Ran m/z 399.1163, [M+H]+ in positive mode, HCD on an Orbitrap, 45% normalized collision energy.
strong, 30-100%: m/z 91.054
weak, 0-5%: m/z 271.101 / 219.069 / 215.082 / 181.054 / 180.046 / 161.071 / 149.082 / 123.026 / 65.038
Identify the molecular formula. C17H18N8S2
Major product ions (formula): 181.054 C7H9N4S+; 149.082 C7H9N4+; 91.054 C7H7+
Calc. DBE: 13
Structure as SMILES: c12nc(C)cc(C)n1nc(SCc1nnc(SCc3ccccc3)n1N)n2
